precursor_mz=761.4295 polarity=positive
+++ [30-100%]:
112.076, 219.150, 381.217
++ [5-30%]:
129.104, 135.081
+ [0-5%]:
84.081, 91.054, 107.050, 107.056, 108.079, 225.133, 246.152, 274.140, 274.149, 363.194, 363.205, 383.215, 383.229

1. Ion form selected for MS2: [2M+H]+
2. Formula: C23H28N2O3
3. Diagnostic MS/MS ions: 91.054 = benzyl/tropylium; 84.081 = tetrahydropyridinium (piperidine type)
4. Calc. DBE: 11
5. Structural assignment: CCOc1ccc(CC(=O)N2CCC(C(=O)NCc3ccccc3)CC2)cc1
6. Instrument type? Bruker timsTOF Pro 2
7. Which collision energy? 60 eV
8. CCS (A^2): 290.6
